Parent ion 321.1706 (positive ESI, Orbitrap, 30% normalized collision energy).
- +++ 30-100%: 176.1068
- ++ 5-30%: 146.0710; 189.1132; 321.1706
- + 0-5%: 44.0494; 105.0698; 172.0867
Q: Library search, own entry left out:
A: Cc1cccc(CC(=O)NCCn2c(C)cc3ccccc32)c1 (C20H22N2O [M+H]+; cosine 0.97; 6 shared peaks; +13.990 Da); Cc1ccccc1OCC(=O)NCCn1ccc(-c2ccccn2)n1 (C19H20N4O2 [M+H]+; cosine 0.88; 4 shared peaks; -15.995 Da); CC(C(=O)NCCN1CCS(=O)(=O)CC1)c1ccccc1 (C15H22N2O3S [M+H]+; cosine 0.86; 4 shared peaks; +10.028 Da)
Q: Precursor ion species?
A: [M+H]+
Q: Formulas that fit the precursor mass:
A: C11H24N6O3S (+0.8 ppm), C19H20N4O (-1.2 ppm), C11H22ClFN8 (-2.1 ppm), C16H29FOS2 (-3.3 ppm), C12H17FN10 (+3.6 ppm); 15 CHNOPSFCl formulas within 5 ppm
Q: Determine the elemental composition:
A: C19H20N4O
Q: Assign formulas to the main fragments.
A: 189.1132 C10H13N4+, 176.1068 C11H14NO+, 172.0867 C10H10N3+, 146.0710 C8H8N3+, 105.0698 C8H9+
Q: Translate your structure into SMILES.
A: Cc1cccc(CC(=O)NCCn2ccc(-c3ccccn3)n2)c1
